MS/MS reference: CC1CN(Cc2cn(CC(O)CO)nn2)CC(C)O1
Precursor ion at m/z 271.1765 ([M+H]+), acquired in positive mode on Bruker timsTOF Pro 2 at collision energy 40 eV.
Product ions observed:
STRONG	128.107 [C7H14NO+]
MEDIUM	110.097 [C7H12N+], 108.081 [C7H10N+], 98.097 [C6H12N+], 94.066 [C6H8N+], 82.066 [C5H8N+], 80.050 [C5H6N+], 70.065 [C4H8N+]
Ion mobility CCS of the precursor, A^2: 168.0
